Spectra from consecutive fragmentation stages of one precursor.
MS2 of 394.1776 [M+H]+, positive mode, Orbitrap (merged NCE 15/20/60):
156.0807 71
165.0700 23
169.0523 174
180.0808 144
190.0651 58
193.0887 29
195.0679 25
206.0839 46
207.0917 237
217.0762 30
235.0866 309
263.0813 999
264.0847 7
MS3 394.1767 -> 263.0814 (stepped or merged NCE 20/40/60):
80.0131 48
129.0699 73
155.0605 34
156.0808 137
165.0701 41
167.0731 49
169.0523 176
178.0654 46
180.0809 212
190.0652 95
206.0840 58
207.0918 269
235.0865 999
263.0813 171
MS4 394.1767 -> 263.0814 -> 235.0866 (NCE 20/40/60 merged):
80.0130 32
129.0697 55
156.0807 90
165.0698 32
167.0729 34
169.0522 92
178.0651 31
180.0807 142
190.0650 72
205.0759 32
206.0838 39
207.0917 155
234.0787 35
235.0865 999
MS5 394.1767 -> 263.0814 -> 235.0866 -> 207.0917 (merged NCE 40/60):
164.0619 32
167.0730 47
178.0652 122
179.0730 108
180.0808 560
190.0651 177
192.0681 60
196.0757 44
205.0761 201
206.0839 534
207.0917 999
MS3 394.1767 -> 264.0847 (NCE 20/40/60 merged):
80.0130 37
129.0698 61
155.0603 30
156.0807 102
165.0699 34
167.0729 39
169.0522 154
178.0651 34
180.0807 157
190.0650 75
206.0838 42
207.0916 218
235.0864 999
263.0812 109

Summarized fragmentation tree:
C22H24N3O4+ -(C6H13NO2)-> C16H11N2O2+ -(CO)-> C15H11N2O+ -(CO)-> C14H11N2+
{"formula": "C22H23N3O4", "smiles": "O=C(Cn1nc(-c2cccc3ccccc23)ccc1=O)NC(CC(C)C)C(=O)O"}
